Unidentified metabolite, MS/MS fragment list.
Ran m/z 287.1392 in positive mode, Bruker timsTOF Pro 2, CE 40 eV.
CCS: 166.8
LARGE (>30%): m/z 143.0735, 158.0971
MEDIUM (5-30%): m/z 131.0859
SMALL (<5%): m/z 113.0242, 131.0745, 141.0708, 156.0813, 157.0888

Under [M+H]+, neutral M equals 287.1392 - 1.0073 = 286.1319 Da.
Accurate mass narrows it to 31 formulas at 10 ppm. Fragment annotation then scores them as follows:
C16H18N2O3 +0.6 ppm, 100%
C10H19N6O2P +4.2 ppm, 100%
C9H15FN8O2 +6.0 ppm, 100%
Equal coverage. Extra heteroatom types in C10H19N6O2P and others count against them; C16H18N2O3 stands (+0.6 ppm, RDBE 9).
My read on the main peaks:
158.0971 C11H12N+, loss of C5H7NO3
143.0735 C10H9N+, loss of C6H10NO3
113.0242 C5H5O3+, loss of C11H14N2
Taken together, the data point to Cc1ccc2c(CCNC(=O)C3CC3C(=O)O)c[nH]c2c1 (C16H18N2O3).
